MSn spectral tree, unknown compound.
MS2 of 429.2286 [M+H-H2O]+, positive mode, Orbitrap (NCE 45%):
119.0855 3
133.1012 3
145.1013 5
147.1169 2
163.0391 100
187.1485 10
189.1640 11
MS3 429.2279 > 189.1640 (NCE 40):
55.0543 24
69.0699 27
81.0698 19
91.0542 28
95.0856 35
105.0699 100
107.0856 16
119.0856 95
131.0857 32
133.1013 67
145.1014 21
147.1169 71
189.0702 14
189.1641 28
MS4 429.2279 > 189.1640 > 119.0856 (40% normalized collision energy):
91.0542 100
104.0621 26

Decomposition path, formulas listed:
C25H33O6+ -(C11H12O6)-> C14H21+ -(C5H10)-> C9H11+
Q: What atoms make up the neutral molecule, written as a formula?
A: C25H34O7
Q: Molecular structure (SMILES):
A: CC(=O)OC1C(O)CC2(C)C(CCC(C)C23Cc2c(O)cc(CO)c(C=O)c2O3)C1(C)C
Q: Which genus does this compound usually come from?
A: Stachybotrys
